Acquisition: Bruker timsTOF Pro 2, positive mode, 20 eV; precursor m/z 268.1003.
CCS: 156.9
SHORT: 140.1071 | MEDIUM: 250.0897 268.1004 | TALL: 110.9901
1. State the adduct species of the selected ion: [M+H]+
2. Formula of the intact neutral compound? C13H17NO3S
3. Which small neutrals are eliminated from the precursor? H2O (water) to 250.0897
4. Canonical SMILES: O=C(O)CCC1CCCN(C(=O)c2ccsc2)C1
